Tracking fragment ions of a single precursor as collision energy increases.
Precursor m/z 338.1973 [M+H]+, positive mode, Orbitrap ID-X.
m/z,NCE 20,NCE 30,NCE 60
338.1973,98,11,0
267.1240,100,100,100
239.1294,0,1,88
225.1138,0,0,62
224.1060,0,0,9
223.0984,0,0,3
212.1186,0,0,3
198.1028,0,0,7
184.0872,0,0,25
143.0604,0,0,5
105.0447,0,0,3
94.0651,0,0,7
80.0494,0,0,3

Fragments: 267.1240 C15H15N4O+, 239.1294 C14H15N4+, 225.1138 C13H13N4+, 184.0872 C11H10N3+
Formula: C19H23N5O
Name: 4-METHYL-2-(PYRIDIN-3-YL)-8-[2-(PYRROLIDIN-1-YL)ETHYL]-5H,6H,7H,8H-PYRIDO[2,3-D]PYRIMIDIN-7-ONE
Smiles: n1cccc(-c2nc(C)c3c(n2)N(CCN2CCCC2)C(=O)CC3)c1
